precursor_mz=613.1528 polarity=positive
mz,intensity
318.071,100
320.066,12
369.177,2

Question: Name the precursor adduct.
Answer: [2M+Na]+
Question: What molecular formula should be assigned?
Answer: C13H17N3OS2
Question: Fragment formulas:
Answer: 318.071 C13H17N3NaOS2+
Question: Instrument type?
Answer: Bruker timsTOF Pro 2
Question: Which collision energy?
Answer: 40 eV
Question: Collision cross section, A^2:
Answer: 238.1
